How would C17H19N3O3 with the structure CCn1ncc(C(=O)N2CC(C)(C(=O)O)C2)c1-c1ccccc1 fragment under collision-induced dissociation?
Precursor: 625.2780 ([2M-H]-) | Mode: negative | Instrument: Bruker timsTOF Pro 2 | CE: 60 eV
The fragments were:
strong (>30%): 143.061 [C9H7N2-] 171.094 [C11H11N2-] 268.145 [C16H18N3O-]
medium (5-30%): 96.046 [C5H6NO-]
weak (<5%): 128.053 169.076 [C11H9N2-]
